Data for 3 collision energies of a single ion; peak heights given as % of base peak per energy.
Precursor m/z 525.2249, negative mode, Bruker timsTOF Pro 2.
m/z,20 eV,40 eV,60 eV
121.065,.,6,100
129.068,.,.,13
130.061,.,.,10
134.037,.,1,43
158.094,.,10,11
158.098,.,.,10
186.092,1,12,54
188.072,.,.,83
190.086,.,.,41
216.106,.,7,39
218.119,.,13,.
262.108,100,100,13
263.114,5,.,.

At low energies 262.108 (C14H16NO4-) dominates the spectrum; 121.065 (C8H9O-) does so at high energies.
Adduct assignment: [2M-H]-
Major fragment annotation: 262.108 C14H16NO4-; 190.086 C11H12NO2-; 188.072 C11H10NO2-; 186.092 C12H12NO-; 158.098 C11H12N-; 134.037 C8H6O2-; 121.065 C8H9O-
MolecularFormula: C14H17NO4
Translate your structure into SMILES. COCc1ccc(C(=O)N2CCCC2C(=O)O)cc1
